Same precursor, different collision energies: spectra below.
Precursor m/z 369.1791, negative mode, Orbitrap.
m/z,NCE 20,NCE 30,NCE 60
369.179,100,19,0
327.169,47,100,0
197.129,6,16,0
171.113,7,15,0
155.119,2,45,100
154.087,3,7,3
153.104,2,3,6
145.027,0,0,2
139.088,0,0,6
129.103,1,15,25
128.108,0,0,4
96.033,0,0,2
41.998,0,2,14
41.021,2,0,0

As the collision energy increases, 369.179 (C19H24F3N2O2-) gives way to 155.119 (C8H15N2O-) as the dominant ion.
{"adduct": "[M-H]-", "fragments": "327.169 C17H22F3N2O-; 197.129 C10H17N2O2-; 171.113 C8H15N2O2-; 155.119 C8H15N2O-; 129.103 C6H13N2O-; 41.998 CNO-", "formula": "C19H25F3N2O2", "smiles": "c1(C2CC(NC(=O)C(NC(C)=O)C(C)CC)C2)ccc(C(F)(F)F)cc1"}
